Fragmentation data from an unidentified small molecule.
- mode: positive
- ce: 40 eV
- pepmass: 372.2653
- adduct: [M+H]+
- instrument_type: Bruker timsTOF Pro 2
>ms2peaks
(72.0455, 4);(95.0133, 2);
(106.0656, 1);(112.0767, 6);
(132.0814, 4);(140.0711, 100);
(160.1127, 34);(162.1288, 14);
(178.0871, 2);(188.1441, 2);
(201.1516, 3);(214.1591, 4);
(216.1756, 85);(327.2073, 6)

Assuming [M+H]+, subtracting the adduct gives 372.2653 - 1.0073 = 371.2580 Da for the neutral.
Candidate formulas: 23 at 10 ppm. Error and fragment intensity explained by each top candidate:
C22H33N3O2 +2.0 ppm, 95%
C15H30FN9O +6.2 ppm, 57%
C17H31F2N7 -7.7 ppm, 55%
C27H33N -8.8 ppm, 54%
The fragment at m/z 178.0871 argues against C15H30FN9O, since only C22H33N3O2 gives a fit, namely C10H12NO2+.
Final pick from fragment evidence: C22H33N3O2, at +2.0 ppm, RDBE 8.
Annotated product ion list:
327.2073 C20H27N2O2+, loss of dimethylamine or ethylamine (C2H7N)
216.1756 C15H22N+, loss of C7H12N2O2
162.1288 C11H16N+, loss of C11H18N2O2
160.1127 C11H14N+, loss of C11H20N2O2
140.0711 C7H10NO2+, loss of C15H24N2
Substructure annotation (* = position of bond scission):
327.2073 *C(=O)C1CC1C(=O)NC1CCN(c2ccc(C(C)(C)C)cc2)CC1
216.1756 *C1CCN(c2ccc(C(C)(C)C)cc2)CC1
140.0711 *C(=O)C1CC1C(=O)N(C)C
Taken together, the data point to CN(C)C(=O)C1CC1C(=O)NC1CCN(c2ccc(C(C)(C)C)cc2)CC1 (C22H33N3O2).
